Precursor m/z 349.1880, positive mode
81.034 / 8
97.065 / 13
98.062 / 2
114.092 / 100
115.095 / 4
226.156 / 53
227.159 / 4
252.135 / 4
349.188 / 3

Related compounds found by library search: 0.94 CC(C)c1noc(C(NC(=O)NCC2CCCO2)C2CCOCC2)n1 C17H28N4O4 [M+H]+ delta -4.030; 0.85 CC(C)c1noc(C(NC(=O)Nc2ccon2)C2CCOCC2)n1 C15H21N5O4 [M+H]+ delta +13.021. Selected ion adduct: [M+H]+. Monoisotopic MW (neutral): 348.1798. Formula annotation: C17H24N4O4. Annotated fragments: 252.135 C12H18N3O3+, 226.156 C11H20N3O2+, 114.092 C6H12NO+, 97.065 C6H9O+, 81.034 C5H5O+. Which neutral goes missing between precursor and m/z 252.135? C5H7NO. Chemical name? 3-[(furan-3-yl)methyl]-1-[(oxan-4-yl)[3-(propan-2-yl)-1,2,4-oxadiazol-5-yl]methyl]urea. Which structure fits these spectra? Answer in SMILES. C(C)(C)c1noc(C(NC(=O)NCc2ccoc2)C2CCOCC2)n1. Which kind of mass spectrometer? Bruker timsTOF Pro 2. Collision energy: 20 eV. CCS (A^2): 181.6.
